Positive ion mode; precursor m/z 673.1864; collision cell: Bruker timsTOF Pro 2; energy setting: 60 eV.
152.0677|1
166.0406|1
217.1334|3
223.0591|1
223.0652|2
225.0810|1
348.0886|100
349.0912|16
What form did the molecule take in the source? [2M+Na]+
Anyone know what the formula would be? C15H19NO5S
Peak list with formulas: 348.0886 C15H19NNaO5S+
Predicted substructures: carboxylic acid, amide, sulfone, benzene ring, pyrrolidine
SMILES: CCS(=O)(=O)c1ccccc1C(=O)N1CCC(C)(C(=O)O)C1
Compound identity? 1-[2-(ethanesulfonyl)benzoyl]-3-methylpyrrolidine-3-carboxylic acid
